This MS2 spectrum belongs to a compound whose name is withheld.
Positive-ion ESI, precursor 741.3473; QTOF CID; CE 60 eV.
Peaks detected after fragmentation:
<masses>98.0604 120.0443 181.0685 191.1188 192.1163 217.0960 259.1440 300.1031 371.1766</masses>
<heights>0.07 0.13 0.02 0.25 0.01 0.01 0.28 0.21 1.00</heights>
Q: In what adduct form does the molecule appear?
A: [2M+H]+
Q: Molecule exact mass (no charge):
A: 370.1693
Q: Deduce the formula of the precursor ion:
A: C42H47F2N4O6+
Q: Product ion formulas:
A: 371.1766 C21H24FN2O3+; 300.1031 C17H15FNO3+; 259.1440 C15H19N2O2+; 120.0443 C7H6NO+; 98.0604 C5H8NO+
Q: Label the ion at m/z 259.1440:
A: C15H19N2O2+
Q: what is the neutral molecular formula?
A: C21H23FN2O3
Q: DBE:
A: 11
Q: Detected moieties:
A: amide; benzene ring; pyrrolidine; aryl fluoride
Q: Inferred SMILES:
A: c1cc(F)ccc1OCCCC(=O)Nc1ccc(C(=O)N2CCCC2)cc1
